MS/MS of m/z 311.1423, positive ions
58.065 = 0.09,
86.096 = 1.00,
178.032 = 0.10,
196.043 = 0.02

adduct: [M+H]+
formula: C15H22N2O3S
smiles: CCN(CC)CC(=O)Nc1sc2c(c1C(=O)OC)CCC2
instrument: Orbitrap ID-X
collision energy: NCE 60%
